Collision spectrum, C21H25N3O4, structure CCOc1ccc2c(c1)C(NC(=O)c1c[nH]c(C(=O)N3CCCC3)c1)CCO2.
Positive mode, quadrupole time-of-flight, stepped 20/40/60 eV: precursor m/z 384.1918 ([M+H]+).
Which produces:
| m/z | rel. int. |
|---|---|
| 77.040 | 25 |
| 91.055 | 32 |
| 93.071 | 36 |
| 103.055 | 66 |
| 121.066 | 229 |
| 149.060 | 192 |
| 177.092 | 999 |
| 208.109 | 156 |
Ion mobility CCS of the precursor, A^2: 202.7
